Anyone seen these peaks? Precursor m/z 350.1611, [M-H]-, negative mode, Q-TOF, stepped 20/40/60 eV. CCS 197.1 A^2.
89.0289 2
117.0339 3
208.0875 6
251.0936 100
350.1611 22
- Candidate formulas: C16H25ClF3N3 (-1.5 ppm), C19H21N5O2 (-3.3 ppm), C11H22FN7O5 (+4.9 ppm); 40 CHNOPSFCl formulas within 10 ppm
- Which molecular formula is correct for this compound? C19H21N5O2
- Compound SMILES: CN(C)C(=O)CCNC(=O)c1cnc2c(cnn2Cc2ccccc2)c1
